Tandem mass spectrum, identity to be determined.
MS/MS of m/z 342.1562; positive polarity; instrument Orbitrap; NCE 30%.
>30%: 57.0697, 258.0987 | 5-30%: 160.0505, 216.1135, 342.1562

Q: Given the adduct [M+H]+, what is the neutral mass? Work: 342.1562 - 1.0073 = 341.1489 Da.
Q: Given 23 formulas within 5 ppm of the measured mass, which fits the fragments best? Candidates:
C17H19N5O3 +0.4 ppm, 100%
C12H20ClN9O +2.9 ppm, 100%
C11H20N9O2P +3.4 ppm, 100%
C12H28ClN5S2 +4.3 ppm, 100%
Result: C17H19N5O3 (+0.4 ppm, RDBE 11). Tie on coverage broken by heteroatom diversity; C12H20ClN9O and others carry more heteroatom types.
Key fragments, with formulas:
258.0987 C12H12N5O2+, loss of C5H8O
216.1135 C12H14N3O+, loss of C5H6N2O2
160.0505 C8H6N3O+, loss of C9H14N2O2
57.0697 C4H9+, loss of C13H11N5O3; butyl cation
Substructures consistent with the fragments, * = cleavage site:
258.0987 *Nc1cc(-c2ccco2)nn1-c1nc(=O)cc(C)[nH]1
57.0697 *C(C)(C)C
Confirmed: Cc1cc(=O)nc(-n2nc(-c3ccco3)cc2NC(=O)C(C)(C)C)[nH]1 (C17H19N5O3).
